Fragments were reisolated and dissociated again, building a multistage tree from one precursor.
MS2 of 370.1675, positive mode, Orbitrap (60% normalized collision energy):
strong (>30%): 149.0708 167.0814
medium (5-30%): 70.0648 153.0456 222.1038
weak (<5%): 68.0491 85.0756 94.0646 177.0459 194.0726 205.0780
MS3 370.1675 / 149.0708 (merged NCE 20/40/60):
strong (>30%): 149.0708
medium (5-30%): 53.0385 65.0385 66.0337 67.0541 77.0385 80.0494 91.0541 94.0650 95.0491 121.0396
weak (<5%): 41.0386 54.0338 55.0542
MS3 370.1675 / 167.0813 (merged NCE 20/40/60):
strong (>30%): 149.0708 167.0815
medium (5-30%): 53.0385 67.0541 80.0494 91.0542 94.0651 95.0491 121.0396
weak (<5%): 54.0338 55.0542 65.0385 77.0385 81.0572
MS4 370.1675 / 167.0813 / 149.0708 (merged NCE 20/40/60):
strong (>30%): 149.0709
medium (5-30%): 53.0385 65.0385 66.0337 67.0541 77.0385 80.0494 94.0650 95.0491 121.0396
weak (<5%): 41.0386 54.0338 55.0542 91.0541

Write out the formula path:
C19H21FN5O2+, minus C11H12FN3O gives C8H9N2O+
Which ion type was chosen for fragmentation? [M+H]+. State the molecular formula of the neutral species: C19H20FN5O2. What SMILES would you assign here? O=C(c1n[nH]c2c1CCCC2)N1CCC(Nc2nc3c(F)cccc3o2)C1.
